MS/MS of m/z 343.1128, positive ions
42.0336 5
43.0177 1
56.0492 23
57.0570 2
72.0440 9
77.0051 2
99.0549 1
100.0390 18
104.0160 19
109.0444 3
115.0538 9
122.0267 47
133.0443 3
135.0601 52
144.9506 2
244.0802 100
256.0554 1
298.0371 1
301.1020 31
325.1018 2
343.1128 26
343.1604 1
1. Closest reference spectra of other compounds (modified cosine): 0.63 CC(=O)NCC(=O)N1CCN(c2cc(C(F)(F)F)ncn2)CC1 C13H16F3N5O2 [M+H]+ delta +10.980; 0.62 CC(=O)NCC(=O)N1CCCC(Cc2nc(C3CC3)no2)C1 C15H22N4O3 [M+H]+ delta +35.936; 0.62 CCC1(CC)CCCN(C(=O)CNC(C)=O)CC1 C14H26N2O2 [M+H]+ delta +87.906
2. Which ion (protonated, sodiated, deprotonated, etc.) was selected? [M+H]+
3. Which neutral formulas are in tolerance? C15H19FN2O4S (+1.7 ppm), C16H15FN6S (-2.3 ppm), C13H21F3N2OS2 (+2.3 ppm), C11H18N8OS2 (+3.0 ppm); 43 CHNOPSFCl formulas within 5 ppm
4. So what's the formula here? C15H19FN2O4S
5. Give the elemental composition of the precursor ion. C15H20FN2O4S+
6. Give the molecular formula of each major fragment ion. 301.1020 C13H18FN2O3S+, 244.0802 C11H15FNO2S+, 135.0601 C9H8F+, 122.0267 C3H8NO2S+, 115.0538 C9H7+, 104.0160 C3H6NOS+, 100.0390 C4H6NO2+, 56.0492 C3H6N+
7. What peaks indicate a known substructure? 109.0444 = fluorobenzyl
8. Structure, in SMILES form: CC(=O)NCC(=O)N1CCC(c2ccccc2F)S(=O)(=O)CC1
9. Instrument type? Orbitrap ID-X
10. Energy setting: NCE 15/20/60 merged
